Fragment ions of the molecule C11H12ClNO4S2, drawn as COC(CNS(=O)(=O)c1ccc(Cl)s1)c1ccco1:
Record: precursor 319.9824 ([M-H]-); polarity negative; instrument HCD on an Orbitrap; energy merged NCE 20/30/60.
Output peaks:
80.9796 <100> C4HS-
94.9826 <21>
116.9561 <43> C4H2ClS-
180.9178 <14> C4H2ClO2S2-
284.0035 <58> C11H10NO4S2-
319.9799 <46> C11H11ClNO4S2-
